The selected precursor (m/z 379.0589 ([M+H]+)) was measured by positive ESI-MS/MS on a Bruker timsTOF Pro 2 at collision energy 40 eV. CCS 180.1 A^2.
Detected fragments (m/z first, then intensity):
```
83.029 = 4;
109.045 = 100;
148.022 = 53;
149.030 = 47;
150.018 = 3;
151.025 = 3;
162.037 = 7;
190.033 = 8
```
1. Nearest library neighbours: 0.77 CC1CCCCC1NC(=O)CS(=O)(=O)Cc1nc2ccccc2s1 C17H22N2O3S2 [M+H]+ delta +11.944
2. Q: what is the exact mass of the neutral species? 378.0508
3. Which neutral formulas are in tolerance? C17H15FN2O3S2 (+2.1 ppm), C12H8ClFN10O2 (+3.2 ppm), C10H20Cl2N4O5S (-4.0 ppm), C12H15F5N2O2S2 (+5.6 ppm), C22H15ClO2S (+9.2 ppm); 194 CHNOPSFCl formulas within 10 ppm
4. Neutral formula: C17H15FN2O3S2
5. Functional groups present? amide; sulfone; benzene ring; thiazole; aryl fluoride
6. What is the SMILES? O=C(CS(=O)(=O)Cc1nc2ccccc2s1)NCc1ccc(F)cc1
